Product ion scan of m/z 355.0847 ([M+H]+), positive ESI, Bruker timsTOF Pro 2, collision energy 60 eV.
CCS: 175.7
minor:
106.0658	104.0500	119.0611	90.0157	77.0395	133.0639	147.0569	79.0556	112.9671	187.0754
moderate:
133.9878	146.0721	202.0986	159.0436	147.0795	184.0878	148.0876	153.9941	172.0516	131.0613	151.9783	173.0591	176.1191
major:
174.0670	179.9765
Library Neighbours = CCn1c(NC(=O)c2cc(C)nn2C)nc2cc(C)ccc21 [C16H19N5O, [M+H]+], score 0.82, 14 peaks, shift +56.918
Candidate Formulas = C11H17Cl2FN6O2 (0.0 ppm), C15H19ClF3O2P (+3.1 ppm), C10H19N4O6PS (+3.2 ppm), C15H13F3N4OS (+3.4 ppm); 128 CHNOPSFCl formulas within 10 ppm
Formula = C15H13F3N4OS
Fragments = 202.0986 C11H12N3O+, 174.0670 C9H8N3O+, 172.0516 C9H6N3O+, 153.9941 C4H3F3NS+, 151.9783 C4HF3NS+
Smiles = CCn1c(NC(=O)c2csc(C(F)(F)F)n2)nc2cc(C)ccc21
Name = N-(1-ethyl-5-methyl-1H-1,3-benzodiazol-2-yl)-2-(trifluoromethyl)-1,3-thiazole-4-carboxamide
